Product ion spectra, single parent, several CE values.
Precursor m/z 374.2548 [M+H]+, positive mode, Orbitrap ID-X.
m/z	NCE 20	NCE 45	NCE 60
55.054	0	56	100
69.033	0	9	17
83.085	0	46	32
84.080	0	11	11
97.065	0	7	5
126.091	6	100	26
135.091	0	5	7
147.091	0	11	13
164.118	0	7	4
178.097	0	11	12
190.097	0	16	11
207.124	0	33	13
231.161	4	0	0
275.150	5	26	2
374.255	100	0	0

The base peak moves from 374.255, C20H32N5O2+, at the lowest energy to 55.054, C4H7+, at the highest.
Which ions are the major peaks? 275.150 C14H19N4O2+, 207.124 C10H15N4O+, 190.097 C10H12N3O+, 178.097 C9H12N3O+, 147.091 C9H11N2+, 126.091 C7H12NO+, 84.080 C5H10N+, 83.085 C6H11+
Formula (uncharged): C20H31N5O2
Q: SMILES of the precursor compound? CC1CCN(C(=O)N2CC(CNC(=O)C3CC3)C(c3cncn3C)C2)CC1
